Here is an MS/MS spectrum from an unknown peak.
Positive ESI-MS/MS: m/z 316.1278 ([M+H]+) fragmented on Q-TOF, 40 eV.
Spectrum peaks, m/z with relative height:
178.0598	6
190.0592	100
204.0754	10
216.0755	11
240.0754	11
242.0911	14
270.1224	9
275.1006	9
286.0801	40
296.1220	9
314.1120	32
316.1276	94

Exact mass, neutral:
315.1195
Determine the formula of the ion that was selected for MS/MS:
C14H17F3N3O2+
Dominant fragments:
286.0801 C12H11F3N3O2+, 242.0911 C11H11F3N3+, 190.0592 C7H7F3N3+
Which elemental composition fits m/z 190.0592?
C7H7F3N3+
Identify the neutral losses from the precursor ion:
C3H6O2 (C3H6O2 (methyl acetate or propionic acid)) to 242.0911
Which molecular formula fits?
C14H16F3N3O2
Number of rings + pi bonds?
7
What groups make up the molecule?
lactone, aniline nitrogen, piperidine, pyrimidine, trifluoromethyl
Assigned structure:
Cc1cc(C(F)(F)F)nc(N2CCC3(CCOC3=O)CC2)n1
